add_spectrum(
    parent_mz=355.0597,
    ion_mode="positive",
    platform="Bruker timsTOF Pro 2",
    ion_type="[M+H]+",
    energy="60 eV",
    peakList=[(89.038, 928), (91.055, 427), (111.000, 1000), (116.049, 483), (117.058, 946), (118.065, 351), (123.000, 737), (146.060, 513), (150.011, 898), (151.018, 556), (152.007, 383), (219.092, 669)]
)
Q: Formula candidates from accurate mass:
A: C18H6F4N4 (-1.2 ppm), C17H11ClN4O3 (+1.3 ppm), C14H18Cl2F2N2S (-3.3 ppm), C10H13F2N4O6P (-4.7 ppm), C20H9F3O3 (+5.8 ppm); 150 CHNOPSFCl formulas within 10 ppm
Q: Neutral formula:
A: C17H11ClN4O3
Q: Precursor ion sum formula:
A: C17H12ClN4O3+
Q: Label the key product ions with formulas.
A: 117.058 C8H7N+, 116.049 C8H6N+, 111.000 C6H4Cl+, 91.055 C7H7+, 89.038 C7H5+
Q: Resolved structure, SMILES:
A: O=C(Nc1ccc2c(c1)C(=O)OC2)c1cn(-c2cccc(Cl)c2)nn1
